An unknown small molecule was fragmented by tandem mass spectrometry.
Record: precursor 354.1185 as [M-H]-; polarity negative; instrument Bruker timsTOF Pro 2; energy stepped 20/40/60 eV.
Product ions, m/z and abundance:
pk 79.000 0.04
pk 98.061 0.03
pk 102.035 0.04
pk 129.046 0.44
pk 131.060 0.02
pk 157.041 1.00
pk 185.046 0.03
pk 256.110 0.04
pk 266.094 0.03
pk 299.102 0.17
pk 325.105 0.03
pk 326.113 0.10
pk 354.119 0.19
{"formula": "C15H16F3N5O2", "groups": "amide, benzene ring, morpholine, trifluoromethyl", "smiles": "CC1C(C(F)(F)F)OCCN1C(=O)Cc1ccc(-n2cnnn2)cc1", "name": "rac-1-[(2R,3R)-3-methyl-2-(trifluoromethyl)morpholin-4-yl]-2-[4-(1H-1,2,3,4-tetrazol-1-yl)phenyl]ethan-1-one"}
